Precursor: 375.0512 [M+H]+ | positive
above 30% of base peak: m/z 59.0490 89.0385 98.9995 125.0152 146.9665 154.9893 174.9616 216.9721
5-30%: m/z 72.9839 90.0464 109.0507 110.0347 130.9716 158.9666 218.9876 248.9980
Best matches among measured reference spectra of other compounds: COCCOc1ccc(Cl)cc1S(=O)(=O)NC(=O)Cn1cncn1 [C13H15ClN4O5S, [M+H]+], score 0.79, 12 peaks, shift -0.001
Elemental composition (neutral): C13H15ClN4O5S
The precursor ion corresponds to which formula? C13H16ClN4O5S+
Peak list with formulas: 216.9721 C8H6ClO3S+; 174.9616 C6H4ClO2S+; 125.0152 C7H6Cl+; 98.9995 C5H4Cl+; 59.0490 C3H7O+
Fingerprint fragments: 125.0152 = chlorobenzyl
Sum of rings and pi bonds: 8
Candidate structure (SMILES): COCCOc1ccc(Cl)cc1S(=O)(=O)NC(=O)c1cnnn1C
Instrument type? Orbitrap ID-X, MSn scans merged into one pseudo-MS2
Which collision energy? stepped or merged NCE 20/30/40/60
